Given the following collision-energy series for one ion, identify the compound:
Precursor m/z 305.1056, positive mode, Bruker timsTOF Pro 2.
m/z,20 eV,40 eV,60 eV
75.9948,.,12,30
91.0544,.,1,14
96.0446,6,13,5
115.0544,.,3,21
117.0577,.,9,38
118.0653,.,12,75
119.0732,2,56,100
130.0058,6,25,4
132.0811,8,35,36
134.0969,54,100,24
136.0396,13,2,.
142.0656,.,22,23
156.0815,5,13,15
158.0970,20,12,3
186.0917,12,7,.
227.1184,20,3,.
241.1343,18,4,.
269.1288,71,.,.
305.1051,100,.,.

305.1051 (C16H18ClN2O2+) rules the low-energy spectrum, and 119.0732 (C8H9N+) rules the high-energy one.
Q: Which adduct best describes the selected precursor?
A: [M+H]+
Q: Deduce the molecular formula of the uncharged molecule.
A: C16H17ClN2O2
Q: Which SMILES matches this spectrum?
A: Cc1cccc2c1N(C(=O)CCc1c(C)noc1Cl)CC2
